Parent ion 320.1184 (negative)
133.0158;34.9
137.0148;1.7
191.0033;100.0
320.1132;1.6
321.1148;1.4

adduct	[M-H]-
formula	C14H19N5O2S
precursor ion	C14H18N5O2S-
fragments	191.0033 C7H3N4OS-
name	4-ethyl-4-hydroxy-N-[3-(1,3-thiazol-2-yl)-1H-pyrazol-4-yl]piperidine-1-carboxamide
smiles	CCC1(O)CCN(C(=O)Nc2c[nH]nc2-c2nccs2)CC1
instrument	Bruker timsTOF Pro 2
collision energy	40 eV
ccs	177.5
